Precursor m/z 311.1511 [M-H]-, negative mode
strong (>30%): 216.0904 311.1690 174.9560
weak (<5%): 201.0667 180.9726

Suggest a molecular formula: C17H20N4O2
Assign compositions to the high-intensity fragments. 216.0904 C12H12N2O2-; 201.0667 C11H9N2O2-
Instrument: Orbitrap ID-X
Which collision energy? 20% (normalized)
